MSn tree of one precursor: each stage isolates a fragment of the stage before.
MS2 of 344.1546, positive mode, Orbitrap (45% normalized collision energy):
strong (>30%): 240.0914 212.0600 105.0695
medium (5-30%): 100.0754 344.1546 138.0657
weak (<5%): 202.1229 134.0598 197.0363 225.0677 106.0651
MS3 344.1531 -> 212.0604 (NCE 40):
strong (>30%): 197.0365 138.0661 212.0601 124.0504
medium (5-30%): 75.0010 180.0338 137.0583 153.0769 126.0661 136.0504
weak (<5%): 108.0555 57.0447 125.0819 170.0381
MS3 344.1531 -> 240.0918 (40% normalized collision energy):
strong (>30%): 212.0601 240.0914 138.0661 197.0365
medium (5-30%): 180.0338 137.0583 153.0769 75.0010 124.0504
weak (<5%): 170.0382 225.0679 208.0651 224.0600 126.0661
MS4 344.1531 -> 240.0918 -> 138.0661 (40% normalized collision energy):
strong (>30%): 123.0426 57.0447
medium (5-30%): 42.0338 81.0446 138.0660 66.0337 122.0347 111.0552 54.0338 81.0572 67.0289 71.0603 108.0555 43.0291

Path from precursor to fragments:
C17H22N5OS+ -(C10H12)-> C7H10N5OS+
C17H22N5OS+ -(C8H8)-> C9H14N5OS+
Q: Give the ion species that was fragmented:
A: [M+H]+
Q: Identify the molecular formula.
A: C17H21N5OS
Q: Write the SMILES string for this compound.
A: CCn1c(SCCc2ccccc2)nnc1-c1cn(C)nc1OC
